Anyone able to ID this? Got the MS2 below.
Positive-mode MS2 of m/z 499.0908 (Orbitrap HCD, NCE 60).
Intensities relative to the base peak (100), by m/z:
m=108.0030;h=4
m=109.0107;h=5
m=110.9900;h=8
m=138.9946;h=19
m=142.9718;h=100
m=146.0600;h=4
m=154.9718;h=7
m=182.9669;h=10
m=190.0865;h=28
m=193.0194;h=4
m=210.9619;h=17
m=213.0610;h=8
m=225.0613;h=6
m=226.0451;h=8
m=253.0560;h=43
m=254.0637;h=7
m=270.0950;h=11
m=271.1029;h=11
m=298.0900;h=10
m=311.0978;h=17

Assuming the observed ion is [M+H]+, M is 499.0908 - 1.0073 = 498.0835 Da.
formula_candidates=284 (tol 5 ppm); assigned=C25H23ClN2O3S2; error=-0.7 ppm; rdbe=15
Which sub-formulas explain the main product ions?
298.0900 C17H16NO2S+, loss of C8H8ClNOS
270.0950 C16H16NOS+, loss of C9H8ClNO2S
254.0637 C15H12NOS+, loss of C10H12ClNO2S
210.9619 C9H4ClO2S+, loss of C16H20N2OS
182.9669 C8H4ClOS+, loss of C17H20N2O2S
154.9718 C7H4ClS+, loss of C18H20N2O3S
142.9718 C6H4ClS+, loss of C19H20N2O3S
Assign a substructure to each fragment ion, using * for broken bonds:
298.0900 *C(=O)CC(*)(c1ccc(N2CCOCC2)cc1)c1ccsc1
270.0950 *CC(*)(c1ccc(N2CCOCC2)cc1)c1ccsc1
254.0637 *C(*)(c1ccc(N2CCOCC2)cc1)c1ccsc1
210.9619 *C(=O)C(Sc1ccccc1Cl)C(*)=O
These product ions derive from O=C1CC(c2ccc(N3CCOCC3)cc2)(c2ccsc2)NC(=O)C1Sc1ccccc1Cl, molecular formula C25H23ClN2O3S2.
